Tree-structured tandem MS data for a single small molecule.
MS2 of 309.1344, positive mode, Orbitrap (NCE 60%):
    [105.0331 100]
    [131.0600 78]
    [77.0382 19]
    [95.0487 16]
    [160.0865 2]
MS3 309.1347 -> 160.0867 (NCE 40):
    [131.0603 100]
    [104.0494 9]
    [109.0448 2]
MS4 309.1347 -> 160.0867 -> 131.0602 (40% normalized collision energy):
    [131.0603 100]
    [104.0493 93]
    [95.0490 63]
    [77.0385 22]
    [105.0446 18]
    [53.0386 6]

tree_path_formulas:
C17H17N4O2+ -(C8H7NO2)-> C9H10N3+ -(CH3N)-> C8H7N2+
1. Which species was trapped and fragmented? [M+H]+
2. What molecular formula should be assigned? C17H16N4O2
3. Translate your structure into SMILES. NC(=O)Cn1c(CNC(=O)c2ccccc2)nc2ccccc21
